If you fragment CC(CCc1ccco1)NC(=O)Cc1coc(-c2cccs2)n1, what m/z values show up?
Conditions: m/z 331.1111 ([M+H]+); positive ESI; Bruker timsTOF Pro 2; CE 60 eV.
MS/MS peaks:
81.034 252 C5H5O+
109.011 999
110.990 303
136.023 45 C7H6NS+
192.013 27 C9H6NO2S+
Collision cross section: 175.5
